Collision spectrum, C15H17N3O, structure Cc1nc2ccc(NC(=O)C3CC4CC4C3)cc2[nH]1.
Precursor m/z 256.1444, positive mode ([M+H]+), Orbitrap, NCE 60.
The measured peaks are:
big peaks (>30%): [81.0698 147.0791 148.0869 149.0709 174.0664 202.0976]
mid-size peaks (5-30%): [79.0541 80.0494 107.0603 108.0444 146.0713 256.1445]
